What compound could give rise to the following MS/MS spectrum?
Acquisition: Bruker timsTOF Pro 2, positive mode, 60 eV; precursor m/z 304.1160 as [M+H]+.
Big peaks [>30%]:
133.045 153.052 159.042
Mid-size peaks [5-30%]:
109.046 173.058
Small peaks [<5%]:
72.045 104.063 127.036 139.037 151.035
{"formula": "C14H16F3NO3", "smiles": "CC(CC(=O)NCCC(=O)O)c1ccc(C(F)(F)F)cc1", "name": "3-{3-[4-(trifluoromethyl)phenyl]butanamido}propanoic acid"}
